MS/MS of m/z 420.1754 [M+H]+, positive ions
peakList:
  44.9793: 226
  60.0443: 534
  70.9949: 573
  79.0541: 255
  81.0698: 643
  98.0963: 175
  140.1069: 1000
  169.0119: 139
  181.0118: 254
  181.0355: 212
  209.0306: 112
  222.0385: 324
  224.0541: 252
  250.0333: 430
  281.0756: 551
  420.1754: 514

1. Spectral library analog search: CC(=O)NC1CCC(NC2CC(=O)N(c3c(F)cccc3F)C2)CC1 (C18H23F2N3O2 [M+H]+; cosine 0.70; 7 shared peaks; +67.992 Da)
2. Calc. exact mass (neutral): 419.1679
3. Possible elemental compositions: C21H26FN3O3S (+0.6 ppm), C21H24ClF2N5 (-1.7 ppm), C16H21N9O5 (+3.7 ppm); 70 CHNOPSFCl formulas within 5 ppm
4. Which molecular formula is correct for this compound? C21H26FN3O3S
5. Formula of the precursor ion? C21H27FN3O3S+
6. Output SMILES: COc1ccc(-c2nc(C)c(C(=O)N(C)C3CCC(NC(C)=O)CC3)s2)c(F)c1
7. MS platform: Orbitrap ID-X, MSn scans merged into one pseudo-MS2
8. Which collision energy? NCE 20/30/40/60 merged
